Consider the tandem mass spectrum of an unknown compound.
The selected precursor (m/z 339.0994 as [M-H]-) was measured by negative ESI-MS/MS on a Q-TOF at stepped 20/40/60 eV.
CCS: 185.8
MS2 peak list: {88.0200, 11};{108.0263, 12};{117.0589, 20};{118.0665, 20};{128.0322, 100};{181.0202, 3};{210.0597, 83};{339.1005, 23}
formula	C16H18F2N2O2S
rdbe	8
smiles	CCS(=O)(=O)Nc1ccc(C(C)Nc2cc(F)cc(F)c2)cc1
name	N-(4-{1-[(3,5-difluorophenyl)amino]ethyl}phenyl)ethane-1-sulfonamide
